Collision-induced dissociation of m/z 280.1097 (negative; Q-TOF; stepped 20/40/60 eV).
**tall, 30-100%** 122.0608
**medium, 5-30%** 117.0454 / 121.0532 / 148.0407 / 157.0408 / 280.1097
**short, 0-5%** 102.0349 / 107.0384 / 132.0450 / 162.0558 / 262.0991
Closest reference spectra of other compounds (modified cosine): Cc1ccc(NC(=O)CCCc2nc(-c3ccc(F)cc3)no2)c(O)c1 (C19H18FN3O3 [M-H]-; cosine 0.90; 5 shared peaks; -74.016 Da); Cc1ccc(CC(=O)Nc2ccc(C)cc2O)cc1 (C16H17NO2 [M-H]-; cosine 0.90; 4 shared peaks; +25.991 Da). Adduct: [M-H]-. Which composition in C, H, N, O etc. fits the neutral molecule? C16H15N3O2. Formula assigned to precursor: C16H14N3O2-. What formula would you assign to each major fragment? 157.0408 C9H5N2O-, 122.0608 C7H8NO-, 121.0532 C7H7NO-. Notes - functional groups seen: amide; phenol; benzene ring; pyrazole. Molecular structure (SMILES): c1ccc2cnn(CC(=O)Nc3cccc(C)c3O)c2c1.
